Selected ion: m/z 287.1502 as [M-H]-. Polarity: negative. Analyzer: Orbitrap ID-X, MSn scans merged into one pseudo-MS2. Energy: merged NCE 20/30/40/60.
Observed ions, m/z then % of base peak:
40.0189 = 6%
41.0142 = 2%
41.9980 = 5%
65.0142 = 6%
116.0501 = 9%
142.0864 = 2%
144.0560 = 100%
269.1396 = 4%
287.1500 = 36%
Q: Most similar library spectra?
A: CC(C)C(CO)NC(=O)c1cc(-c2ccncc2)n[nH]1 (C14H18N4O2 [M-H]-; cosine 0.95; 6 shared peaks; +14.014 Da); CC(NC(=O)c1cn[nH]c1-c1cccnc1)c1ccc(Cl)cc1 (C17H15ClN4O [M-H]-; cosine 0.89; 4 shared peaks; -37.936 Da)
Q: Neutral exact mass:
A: 288.1586
Q: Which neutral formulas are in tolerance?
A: C8H17FN10O (+1.4 ppm), C15H20N4O2 (-4.0 ppm), C7H22ClFN8O (-5.0 ppm); 9 CHNOPSFCl formulas within 5 ppm
Q: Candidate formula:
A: C15H20N4O2
Q: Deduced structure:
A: CCC(C)C(CO)NC(=O)c1cc(-c2ccccn2)n[nH]1
